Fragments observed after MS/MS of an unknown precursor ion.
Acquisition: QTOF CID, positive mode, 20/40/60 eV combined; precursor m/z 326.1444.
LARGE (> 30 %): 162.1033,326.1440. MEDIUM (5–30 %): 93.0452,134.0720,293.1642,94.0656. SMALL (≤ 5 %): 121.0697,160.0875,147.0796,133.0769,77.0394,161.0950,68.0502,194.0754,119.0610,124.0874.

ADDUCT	[M+H]+
FORMULA	C17H19N5S
NAME	2-{[(4,5-dicyclopropyl-4H-1,2,4-triazol-3-yl)methyl]sulfanyl}-5-methyl-1H-1,3-benzodiazole
SMILES	Cc1ccc2[nH]c(SCc3nnc(C4CC4)n3C3CC3)nc2c1
